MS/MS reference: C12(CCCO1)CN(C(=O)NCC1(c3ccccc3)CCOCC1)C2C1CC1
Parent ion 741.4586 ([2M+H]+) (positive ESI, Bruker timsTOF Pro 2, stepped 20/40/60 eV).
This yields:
# > 30 %
371.2342
# 5–30 %
125.0967,137.0967,154.1228,197.1288
# ≤ 5 %
136.1127,180.1024,218.1175
